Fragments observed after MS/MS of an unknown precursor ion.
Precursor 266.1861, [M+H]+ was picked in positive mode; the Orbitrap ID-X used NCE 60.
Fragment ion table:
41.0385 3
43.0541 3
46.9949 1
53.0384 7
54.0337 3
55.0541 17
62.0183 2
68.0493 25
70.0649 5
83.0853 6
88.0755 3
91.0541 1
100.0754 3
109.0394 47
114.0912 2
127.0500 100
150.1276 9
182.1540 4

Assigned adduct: [M+H]+. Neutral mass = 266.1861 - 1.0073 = 265.1788 Da.
3 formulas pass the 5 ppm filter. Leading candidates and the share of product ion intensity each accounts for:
C14H23N3O2 -0.8 ppm, 99%
C9H24ClN7 +2.5 ppm, 14%
C7H23N9S -3.4 ppm, 30%
The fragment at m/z 109.0394 argues against C7H23N9S, since only C14H23N3O2 gives a fit, namely C5H5N2O+.
In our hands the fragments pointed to C14H23N3O2: -0.8 ppm, RDBE 5.
Interpretation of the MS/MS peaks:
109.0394 C5H5N2O+, loss of C9H19NO
100.0754 C5H10NO+, loss of C9H14N2O
88.0755 C4H10NO+, loss of C10H14N2O
70.0649 C4H8N+, loss of C10H16N2O2
68.0493 C4H6N+, loss of C10H18N2O2
55.0541 C4H7+, loss of C10H17N3O2
53.0384 C4H5+, loss of C10H19N3O2
43.0541 C3H7+, loss of C11H17N3O2
41.0385 C3H5+, loss of C11H19N3O2
Formula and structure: C14H23N3O2; c1c(C(=O)N2CC(C)(O)C2)nn(C(CC)CC)c1C
